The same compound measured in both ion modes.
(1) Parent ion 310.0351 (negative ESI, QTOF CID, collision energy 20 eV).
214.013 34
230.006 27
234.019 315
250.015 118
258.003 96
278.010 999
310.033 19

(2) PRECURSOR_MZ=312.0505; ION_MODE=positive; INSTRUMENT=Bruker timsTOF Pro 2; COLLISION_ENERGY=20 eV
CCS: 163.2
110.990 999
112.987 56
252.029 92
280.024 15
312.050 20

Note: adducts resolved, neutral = 311.0424 from 310.0351 as [M-H]-, 311.0432 from 312.0505 as [M+H]+.
Chemical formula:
C14H11F2NO3S
What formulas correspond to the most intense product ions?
from the [M-H]- precursor, 278.010 C13H6F2NO2S-, 258.003 C13H5FNO2S-, 250.015 C12H6F2NOS-, 234.019 C12H6F2NS-, 214.013 C12H5FNS-
What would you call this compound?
methyl 2-(2,5-difluorophenyl)-2-[(thiophen-3-yl)formamido]acetate
Suggested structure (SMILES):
COC(=O)C(NC(=O)c1ccsc1)c1cc(F)ccc1F
